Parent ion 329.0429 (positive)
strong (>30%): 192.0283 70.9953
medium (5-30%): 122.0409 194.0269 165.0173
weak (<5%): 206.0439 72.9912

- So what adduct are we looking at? [M+H]+
- MolecularFormula: C13H13FN2O3S2
- Unsaturation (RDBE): 8
- What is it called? 2-{[2-(4-fluorophenyl)-1,3-thiazol-4-yl]methanesulfonyl}-N-methylacetamide
- Identify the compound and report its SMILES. CNC(=O)CS(=O)(=O)Cc1csc(-c2ccc(F)cc2)n1
- Instrument: Bruker timsTOF Pro 2
- CE: 40 eV
- Collision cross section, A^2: 168.1
